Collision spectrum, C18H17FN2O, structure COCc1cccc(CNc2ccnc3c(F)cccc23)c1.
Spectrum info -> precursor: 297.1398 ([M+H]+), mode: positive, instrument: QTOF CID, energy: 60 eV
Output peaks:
- Strong (above 30% of base peak): 77.0387 [C6H5+] 79.0544 [C6H7+] 103.0544 [C8H7+] 105.0701 [C8H9+]
